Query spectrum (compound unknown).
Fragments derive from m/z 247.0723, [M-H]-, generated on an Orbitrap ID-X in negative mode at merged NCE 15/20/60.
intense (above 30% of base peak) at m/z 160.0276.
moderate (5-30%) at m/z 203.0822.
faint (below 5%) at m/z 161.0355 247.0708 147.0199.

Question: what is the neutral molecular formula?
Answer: C12H12N2O4
Question: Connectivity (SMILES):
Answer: C(C(=O)O)(C(C)C)N1C(=O)c2ccncc2C1=O
